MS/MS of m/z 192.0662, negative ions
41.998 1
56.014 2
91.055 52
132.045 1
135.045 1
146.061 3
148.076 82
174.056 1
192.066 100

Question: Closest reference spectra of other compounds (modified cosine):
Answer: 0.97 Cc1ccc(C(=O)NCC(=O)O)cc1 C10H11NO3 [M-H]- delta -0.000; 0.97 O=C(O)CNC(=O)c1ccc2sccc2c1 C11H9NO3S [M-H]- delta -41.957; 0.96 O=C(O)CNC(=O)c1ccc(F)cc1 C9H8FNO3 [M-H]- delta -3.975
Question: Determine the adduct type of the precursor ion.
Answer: [M-H]-
Question: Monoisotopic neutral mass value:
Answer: 193.0739
Question: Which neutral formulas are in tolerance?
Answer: C8H13F2NS (-1.0 ppm), C10H11NO3 (-2.2 ppm), C5H12ClN5O (+2.3 ppm)
Question: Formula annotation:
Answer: C10H11NO3
Question: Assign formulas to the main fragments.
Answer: 148.076 C9H10NO-; 91.055 C7H7-
Question: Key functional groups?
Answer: carboxylic acid, amide, benzene ring
Question: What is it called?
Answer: 2-Methylhippuric acid
Question: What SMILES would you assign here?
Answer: Cc1ccccc1C(=O)NCC(=O)O
Question: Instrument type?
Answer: Orbitrap ID-X, MSn scans merged into one pseudo-MS2
Question: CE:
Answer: stepped or merged NCE 20/30/40/60
